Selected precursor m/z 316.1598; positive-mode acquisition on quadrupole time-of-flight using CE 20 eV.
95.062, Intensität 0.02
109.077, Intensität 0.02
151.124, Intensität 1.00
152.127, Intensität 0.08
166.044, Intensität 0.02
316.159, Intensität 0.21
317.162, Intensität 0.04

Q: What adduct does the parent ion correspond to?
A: [M+H]+
Q: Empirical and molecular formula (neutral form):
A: C16H21N5S
Q: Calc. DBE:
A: 9
Q: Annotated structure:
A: Cc1csc2ncnc(NC(c3cnn(C)c3)C(C)(C)C)c12
